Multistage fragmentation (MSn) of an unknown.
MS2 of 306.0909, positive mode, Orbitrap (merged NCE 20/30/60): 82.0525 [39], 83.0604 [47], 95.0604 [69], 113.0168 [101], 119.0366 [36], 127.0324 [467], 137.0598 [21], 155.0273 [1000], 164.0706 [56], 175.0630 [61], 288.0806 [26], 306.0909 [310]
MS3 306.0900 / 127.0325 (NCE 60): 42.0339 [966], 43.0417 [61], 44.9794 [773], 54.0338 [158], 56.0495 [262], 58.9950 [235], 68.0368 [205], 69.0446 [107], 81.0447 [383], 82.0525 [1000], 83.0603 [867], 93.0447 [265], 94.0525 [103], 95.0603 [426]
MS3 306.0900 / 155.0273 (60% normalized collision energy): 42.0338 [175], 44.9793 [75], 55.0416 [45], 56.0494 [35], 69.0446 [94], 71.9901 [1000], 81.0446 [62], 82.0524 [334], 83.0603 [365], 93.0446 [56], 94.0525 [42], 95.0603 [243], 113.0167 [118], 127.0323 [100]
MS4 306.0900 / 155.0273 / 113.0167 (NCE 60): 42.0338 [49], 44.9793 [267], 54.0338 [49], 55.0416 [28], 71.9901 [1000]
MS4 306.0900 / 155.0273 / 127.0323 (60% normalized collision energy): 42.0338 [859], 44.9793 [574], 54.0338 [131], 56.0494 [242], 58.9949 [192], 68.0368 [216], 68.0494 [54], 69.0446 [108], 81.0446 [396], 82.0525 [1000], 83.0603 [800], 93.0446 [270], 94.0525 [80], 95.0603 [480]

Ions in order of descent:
C14H16N3O3S+, minus C9H9NO3 gives C5H7N2S+
C14H16N3O3S+, minus C8H9NO2 gives C6H7N2OS+, minus C2H2O gives C4H5N2S+
C14H16N3O3S+, minus C8H9NO2 gives C6H7N2OS+, minus CO gives C5H7N2S+
{"adduct": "[M+H]+", "formula": "C14H15N3O3S", "smiles": "Cn1ccnc1SCC(=O)Nc1ccc2c(c1)OCCO2"}
